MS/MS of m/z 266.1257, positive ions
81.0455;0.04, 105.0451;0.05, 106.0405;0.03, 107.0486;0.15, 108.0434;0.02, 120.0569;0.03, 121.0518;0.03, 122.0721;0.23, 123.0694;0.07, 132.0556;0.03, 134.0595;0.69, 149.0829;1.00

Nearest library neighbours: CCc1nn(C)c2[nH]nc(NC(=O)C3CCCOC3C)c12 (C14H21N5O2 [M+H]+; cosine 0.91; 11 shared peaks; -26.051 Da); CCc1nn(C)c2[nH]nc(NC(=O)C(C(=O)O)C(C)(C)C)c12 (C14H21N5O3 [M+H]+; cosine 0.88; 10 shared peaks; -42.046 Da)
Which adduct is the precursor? [M+H]+
Give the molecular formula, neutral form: C11H15N5O3
Fragment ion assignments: 149.0829 C7H9N4+, 121.0518 C5H5N4+, 106.0405 C5H4N3+
Q: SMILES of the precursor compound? CCc1nn(C)c2[nH]nc(NC(=O)C(C)C(=O)O)c12
Instrument: Bruker timsTOF Pro 2
CE: 60 eV
